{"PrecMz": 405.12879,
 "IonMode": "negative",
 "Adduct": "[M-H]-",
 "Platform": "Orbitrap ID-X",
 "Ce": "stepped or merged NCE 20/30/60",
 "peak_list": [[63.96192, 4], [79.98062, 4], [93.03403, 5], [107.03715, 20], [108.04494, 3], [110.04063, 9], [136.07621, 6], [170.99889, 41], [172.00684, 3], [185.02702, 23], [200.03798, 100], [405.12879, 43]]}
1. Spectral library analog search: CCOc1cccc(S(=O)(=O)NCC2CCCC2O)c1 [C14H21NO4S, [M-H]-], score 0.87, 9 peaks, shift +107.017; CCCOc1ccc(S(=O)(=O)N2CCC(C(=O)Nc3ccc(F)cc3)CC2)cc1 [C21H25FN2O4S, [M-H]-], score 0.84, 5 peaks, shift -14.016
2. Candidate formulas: C20H23FN2O4S (-0.5 ppm), C12H27FN4O6S2 (+1.1 ppm), C21H24F2N2S2 (+2.9 ppm), C11H23FN4O11 (+3.3 ppm), C20H26ClF3OS (+3.9 ppm); 92 CHNOPSFCl formulas within 5 ppm
3. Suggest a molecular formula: C20H23FN2O4S
4. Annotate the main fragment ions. 200.03798 C8H10NO3S-, 185.02702 C8H9O3S-, 170.99889 C6H5NO3S-
5. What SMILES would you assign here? CCOc1cccc(S(=O)(=O)N2CCC(C(=O)Nc3ccc(F)cc3)CC2)c1
